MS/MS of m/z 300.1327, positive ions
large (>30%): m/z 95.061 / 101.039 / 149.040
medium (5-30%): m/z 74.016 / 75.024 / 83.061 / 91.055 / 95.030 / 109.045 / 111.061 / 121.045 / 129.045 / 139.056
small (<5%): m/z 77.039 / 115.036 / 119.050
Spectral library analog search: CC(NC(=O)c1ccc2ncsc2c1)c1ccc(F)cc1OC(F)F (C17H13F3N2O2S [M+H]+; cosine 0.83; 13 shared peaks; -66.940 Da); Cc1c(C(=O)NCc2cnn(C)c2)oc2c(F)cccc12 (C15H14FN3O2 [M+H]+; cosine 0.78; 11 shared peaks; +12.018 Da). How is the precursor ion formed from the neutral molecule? [M+H]+. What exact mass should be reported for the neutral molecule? 299.1245. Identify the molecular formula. C14H16F3N3O. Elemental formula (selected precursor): C14H17F3N3O+. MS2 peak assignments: 149.040 C9H6FO+, 121.045 C8H6F+, 109.045 C7H6F+. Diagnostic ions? 109.045 = fluorobenzyl. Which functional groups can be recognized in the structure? secondary amine, benzene ring, pyrazole, aryl fluoride. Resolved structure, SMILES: CC(NCc1ccnn1C)c1ccc(F)cc1OC(F)F. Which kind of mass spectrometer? Bruker timsTOF Pro 2. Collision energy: 60 eV. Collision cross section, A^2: 164.5.
